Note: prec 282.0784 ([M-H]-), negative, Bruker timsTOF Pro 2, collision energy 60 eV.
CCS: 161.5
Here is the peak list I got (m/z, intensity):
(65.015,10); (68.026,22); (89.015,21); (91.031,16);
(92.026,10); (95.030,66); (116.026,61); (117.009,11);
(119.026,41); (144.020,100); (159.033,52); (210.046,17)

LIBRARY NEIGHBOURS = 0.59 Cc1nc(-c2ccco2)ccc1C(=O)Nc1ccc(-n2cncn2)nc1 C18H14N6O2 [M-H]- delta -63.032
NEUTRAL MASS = 283.0869
CANDIDATE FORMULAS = C8H15ClFN5O3 (+3.3 ppm), C10H15F2NO6 (-3.8 ppm), C14H10FN5O (-4.5 ppm); 31 CHNOPSFCl formulas within 10 ppm
FORMULA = C14H10FN5O
FRAGMENTS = 119.026 C6H3N2O-; 117.009 C6HN2O-; 95.030 C6H4F-; 89.015 C5HN2-; 68.026 C2H2N3-
GROUPS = amide, benzene ring, pyridine, aryl fluoride
SMILES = O=C(Nc1ccc(-n2cncn2)nc1)c1ccc(F)cc1
